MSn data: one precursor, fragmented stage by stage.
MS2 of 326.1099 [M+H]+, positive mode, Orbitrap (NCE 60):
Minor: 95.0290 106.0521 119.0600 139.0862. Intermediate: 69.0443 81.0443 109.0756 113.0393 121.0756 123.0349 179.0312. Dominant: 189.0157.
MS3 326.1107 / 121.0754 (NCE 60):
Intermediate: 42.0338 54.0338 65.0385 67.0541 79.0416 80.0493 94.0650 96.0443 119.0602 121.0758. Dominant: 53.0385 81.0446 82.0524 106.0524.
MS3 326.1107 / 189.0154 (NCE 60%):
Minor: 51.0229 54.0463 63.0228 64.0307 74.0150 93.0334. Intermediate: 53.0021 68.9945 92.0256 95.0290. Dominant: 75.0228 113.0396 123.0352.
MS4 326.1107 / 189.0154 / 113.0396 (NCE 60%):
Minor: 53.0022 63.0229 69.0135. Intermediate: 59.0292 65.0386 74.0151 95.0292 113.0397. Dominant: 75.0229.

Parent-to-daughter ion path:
C15H15F3N3O2+, minus C8H6F3NO2 gives C7H9N2+
C15H15F3N3O2+, minus C7H11N3 gives C8H4F3O2+
FORMULA	C15H14F3N3O2
SMILES	O=C(c1cccc(OC(F)(F)F)c1)N1CC(Cn2ccnc2)C1
NAME	1-({1-[3-(trifluoromethoxy)benzoyl]azetidin-3-yl}methyl)-1H-imidazole
